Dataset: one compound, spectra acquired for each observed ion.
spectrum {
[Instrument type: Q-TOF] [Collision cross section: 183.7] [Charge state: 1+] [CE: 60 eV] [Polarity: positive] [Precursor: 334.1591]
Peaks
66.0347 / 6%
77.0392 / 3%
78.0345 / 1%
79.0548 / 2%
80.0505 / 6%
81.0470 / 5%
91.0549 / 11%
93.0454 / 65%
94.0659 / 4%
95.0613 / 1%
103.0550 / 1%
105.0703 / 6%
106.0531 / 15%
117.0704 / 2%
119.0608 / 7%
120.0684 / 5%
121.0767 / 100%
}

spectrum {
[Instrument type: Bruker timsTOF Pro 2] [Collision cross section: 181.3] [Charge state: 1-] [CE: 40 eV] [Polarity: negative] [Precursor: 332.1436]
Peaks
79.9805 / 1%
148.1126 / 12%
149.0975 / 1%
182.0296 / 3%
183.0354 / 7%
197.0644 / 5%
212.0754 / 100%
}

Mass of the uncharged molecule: 333.1518 from 334.1591 as [M+H]+, 333.1509 from 332.1436 as [M-H]-.
FORMULA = C17H23N3O2S
FRAGMENTS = from the [M+H]+ precursor, 121.0767 C7H9N2+; 119.0608 C7H7N2+; 106.0531 C6H6N2+; 93.0454 C5H5N2+; 91.0549 C7H7+
SMILES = CCC(C)c1ccc(S(=O)(=O)NC(C)c2nccnc2C)cc1
